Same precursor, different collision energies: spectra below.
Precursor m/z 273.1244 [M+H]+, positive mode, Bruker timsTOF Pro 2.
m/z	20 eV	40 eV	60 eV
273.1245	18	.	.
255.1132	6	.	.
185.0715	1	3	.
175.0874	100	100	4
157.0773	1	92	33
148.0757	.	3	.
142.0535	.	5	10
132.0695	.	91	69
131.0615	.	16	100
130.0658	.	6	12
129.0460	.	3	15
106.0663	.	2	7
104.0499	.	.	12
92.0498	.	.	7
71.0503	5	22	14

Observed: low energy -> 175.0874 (C10H11N2O+) base peak; high energy -> 131.0615 (C8H7N2+) base peak.
1. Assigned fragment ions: 175.0874 C10H11N2O+; 157.0773 C10H9N2+; 132.0695 C8H8N2+; 131.0615 C8H7N2+; 130.0658 C9H8N+; 129.0460 C8H5N2+; 104.0499 C7H6N+; 71.0503 C4H7O+
2. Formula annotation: C15H16N2O3
3. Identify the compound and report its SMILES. c1(-c2ccccc2NC(=O)C2CCCO2)ncc(C)o1
